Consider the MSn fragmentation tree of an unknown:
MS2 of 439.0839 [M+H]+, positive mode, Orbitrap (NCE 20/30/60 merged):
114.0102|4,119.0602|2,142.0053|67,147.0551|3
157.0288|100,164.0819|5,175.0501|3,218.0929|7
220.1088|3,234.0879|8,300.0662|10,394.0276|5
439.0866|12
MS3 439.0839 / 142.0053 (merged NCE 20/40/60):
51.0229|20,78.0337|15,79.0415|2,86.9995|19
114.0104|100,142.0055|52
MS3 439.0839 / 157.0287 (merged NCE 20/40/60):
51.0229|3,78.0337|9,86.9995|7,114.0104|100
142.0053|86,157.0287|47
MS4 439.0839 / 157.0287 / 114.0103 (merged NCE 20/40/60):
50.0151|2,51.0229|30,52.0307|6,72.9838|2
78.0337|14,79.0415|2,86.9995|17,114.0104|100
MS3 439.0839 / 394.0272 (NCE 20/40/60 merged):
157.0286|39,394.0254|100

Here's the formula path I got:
C18H20ClN4O5S+, minus C12H15N3O4S gives C6H5ClNO+
C18H20ClN4O5S+, minus C2H7N gives C16H13ClN3O5S+
FORMULA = C18H19ClN4O5S
SMILES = COc1ccc(Cl)cc1NS(=O)(=O)c1cc(-c2[nH]ncc2C(=O)N(C)C)oc1C
NAME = 5-{4-[(5-CHLORO-2-METHOXYPHENYL)SULFAMOYL]-5-METHYLFURAN-2-YL}-N,N-DIMETHYL-1H-PYRAZOLE-4-CARBOXAMIDE
